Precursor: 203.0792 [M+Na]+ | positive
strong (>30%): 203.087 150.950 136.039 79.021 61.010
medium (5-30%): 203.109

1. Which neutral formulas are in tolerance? C9H12N2O2 (+0.6 ppm)
2. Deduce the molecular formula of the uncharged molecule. C9H12N2O2
3. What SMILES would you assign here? C1CCc2c(C(=O)O)nn(C)c2C1
4. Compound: 1-METHYL-4,5,6,7-TETRAHYDRO-1H-INDAZOLE-3-CARBOXYLIC ACID
5. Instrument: Orbitrap ID-X
6. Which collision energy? 30% (normalized)
